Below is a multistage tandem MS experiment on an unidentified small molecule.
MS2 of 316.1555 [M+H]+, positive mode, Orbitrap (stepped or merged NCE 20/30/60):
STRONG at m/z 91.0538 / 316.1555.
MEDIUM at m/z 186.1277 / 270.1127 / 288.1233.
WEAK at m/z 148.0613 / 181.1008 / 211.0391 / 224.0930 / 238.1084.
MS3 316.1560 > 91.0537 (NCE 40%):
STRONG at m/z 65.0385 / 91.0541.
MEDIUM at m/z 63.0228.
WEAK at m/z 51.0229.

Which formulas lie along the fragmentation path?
C19H18N5+ -(C12H11N5)-> C7H7+
- Top-ranked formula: C19H17N5
- Structure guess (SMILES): N#Cc1cnc(N(Cc2ccccc2)Cc2ccccc2)nc1N
- Annotated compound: 4-amino-2-(dibenzylamino)-5-pyrimidinecarbonitrile
